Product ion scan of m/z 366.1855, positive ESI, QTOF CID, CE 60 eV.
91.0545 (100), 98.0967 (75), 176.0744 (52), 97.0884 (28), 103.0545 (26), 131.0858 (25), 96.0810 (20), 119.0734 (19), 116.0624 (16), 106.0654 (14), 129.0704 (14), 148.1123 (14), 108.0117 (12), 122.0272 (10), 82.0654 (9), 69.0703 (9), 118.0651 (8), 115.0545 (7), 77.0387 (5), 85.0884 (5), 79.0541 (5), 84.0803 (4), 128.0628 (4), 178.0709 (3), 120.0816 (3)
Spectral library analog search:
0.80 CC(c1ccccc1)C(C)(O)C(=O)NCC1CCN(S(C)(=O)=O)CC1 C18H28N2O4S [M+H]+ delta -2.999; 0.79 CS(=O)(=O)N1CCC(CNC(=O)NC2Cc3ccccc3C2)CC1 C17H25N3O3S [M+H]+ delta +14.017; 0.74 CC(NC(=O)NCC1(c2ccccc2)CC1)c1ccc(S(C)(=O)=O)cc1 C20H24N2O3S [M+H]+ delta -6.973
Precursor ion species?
[M+H]+
Formula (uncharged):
C18H27N3O3S
SMILES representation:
CS(=O)(=O)N1CCC(CNC(=O)NCC2(c3ccccc3)CC2)CC1
Compound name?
1-[(1-methanesulfonylpiperidin-4-yl)methyl]-3-[(1-phenylcyclopropyl)methyl]urea
